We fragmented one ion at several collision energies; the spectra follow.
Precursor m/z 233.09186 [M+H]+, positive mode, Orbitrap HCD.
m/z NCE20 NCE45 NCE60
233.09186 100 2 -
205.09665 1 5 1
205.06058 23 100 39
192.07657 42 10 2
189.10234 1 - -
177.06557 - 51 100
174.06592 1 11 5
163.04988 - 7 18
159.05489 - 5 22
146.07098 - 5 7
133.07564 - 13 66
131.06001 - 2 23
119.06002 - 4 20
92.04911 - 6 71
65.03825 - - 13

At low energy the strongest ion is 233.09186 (C12H13N2O3+), but at high energy 177.06557 (C9H9N2O2+) outgrows it.
Question: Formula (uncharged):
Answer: C12H12N2O3
Question: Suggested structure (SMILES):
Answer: CCn1c(=O)c(C)nc2cc(C(=O)O)ccc21
